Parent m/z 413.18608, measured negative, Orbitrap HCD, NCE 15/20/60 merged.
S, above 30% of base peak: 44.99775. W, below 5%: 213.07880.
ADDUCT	[M+HCOO]-
FORMULA	C17H28N4O3S
GROUPS	amide; sulfonamide; piperidine; imidazole
SMILES	CCn1cnc(S(=O)(=O)N2CCC(C(=O)N3CCC(C)CC3)CC2)c1
